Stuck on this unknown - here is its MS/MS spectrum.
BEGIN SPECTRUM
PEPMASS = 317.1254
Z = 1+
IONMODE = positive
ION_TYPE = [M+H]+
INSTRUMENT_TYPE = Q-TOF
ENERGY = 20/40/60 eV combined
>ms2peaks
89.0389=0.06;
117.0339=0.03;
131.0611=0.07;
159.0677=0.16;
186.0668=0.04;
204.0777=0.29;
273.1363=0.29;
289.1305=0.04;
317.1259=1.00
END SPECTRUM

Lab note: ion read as [M+H]+, so M = 317.1254 - 1.0073 = 316.1181 Da.
A 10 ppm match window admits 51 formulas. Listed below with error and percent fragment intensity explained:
C15H16N4O4 +3.1 ppm, 100%
C11H20F3N2O3P +5.6 ppm, 67%
C9H17N8O3P +6.3 ppm, 71%
Final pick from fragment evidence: C15H16N4O4, at +3.1 ppm, RDBE 10.
Candidate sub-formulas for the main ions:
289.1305 C14H17N4O3+, loss of carbon monoxide (CO)
273.1363 C14H17N4O2+, loss of carbon dioxide (CO2)
186.0668 C10H8N3O+, loss of C5H9NO3
159.0677 C8H7N4+, loss of C7H10O4
89.0389 C7H5+, loss of C8H12N4O4
The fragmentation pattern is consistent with n1(-c2ccc(C(=O)N3CCOCC3C(=O)O)cc2C)cncn1, formula C15H16N4O4.
